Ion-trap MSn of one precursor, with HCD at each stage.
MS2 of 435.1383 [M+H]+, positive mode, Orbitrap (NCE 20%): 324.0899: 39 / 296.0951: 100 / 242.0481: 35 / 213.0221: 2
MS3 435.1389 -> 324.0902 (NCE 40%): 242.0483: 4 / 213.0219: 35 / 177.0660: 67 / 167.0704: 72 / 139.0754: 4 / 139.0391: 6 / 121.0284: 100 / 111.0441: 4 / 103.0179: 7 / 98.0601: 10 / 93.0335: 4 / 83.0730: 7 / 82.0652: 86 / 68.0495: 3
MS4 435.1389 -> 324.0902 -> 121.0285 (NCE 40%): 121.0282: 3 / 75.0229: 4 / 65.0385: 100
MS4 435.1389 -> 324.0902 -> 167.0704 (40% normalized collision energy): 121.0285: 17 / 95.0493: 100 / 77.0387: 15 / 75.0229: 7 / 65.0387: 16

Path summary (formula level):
C21H24FN2O5S+ -(C6H6FN)-> C15H18NO5S+ -(C8H13NO3S)-> C7H5O2+
Q: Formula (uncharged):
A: C21H23FN2O5S
Q: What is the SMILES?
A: CCOC(=O)c1cccc(S(=O)(=O)N2CCC(C(=O)Nc3ccc(F)cc3)CC2)c1
